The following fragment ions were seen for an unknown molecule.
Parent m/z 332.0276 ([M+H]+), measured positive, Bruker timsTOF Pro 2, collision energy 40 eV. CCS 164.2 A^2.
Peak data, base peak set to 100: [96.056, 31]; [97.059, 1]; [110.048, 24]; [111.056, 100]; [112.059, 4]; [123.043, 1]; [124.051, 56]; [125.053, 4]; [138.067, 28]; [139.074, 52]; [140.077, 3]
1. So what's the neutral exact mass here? 331.0194
2. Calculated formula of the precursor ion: C12H12ClFN3O3S+
3. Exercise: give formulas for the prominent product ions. 111.056 C5H7N2O+, 96.056 C4H6N3+
4. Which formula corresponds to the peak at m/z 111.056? C5H7N2O+
5. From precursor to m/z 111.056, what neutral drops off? C7H5ClFNO2S
6. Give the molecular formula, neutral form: C12H11ClFN3O3S
7. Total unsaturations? 8
8. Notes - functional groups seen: methoxy, sulfonamide, benzene ring, pyrimidine, aryl fluoride, aryl chloride
9. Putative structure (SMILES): O(C)c1cnc(N(C)S(=O)(=O)c2cccc(Cl)c2F)nc1
